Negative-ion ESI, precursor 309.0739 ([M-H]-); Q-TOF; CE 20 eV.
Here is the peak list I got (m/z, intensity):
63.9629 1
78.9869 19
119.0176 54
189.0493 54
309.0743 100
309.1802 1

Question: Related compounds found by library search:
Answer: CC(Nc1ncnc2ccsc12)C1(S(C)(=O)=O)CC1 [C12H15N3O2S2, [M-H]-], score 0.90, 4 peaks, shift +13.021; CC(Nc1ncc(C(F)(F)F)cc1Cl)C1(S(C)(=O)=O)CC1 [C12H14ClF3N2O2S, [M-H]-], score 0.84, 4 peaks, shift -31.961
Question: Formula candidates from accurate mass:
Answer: C14H18N2O2S2 (+0.7 ppm), C16H13F3O3 (-1.6 ppm), C8H18ClF3N4OS (-9.7 ppm); 69 CHNOPSFCl formulas within 10 ppm
Question: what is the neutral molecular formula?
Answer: C14H18N2O2S2
Question: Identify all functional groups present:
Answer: sulfone; benzene ring; thiazole
Question: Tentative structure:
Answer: O=S(C)(=O)C1(C(C)Nc2nc3cc(C)ccc3s2)CC1
Question: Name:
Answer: N-[1-(1-methanesulfonylcyclopropyl)ethyl]-5-methyl-1,3-benzothiazol-2-amine
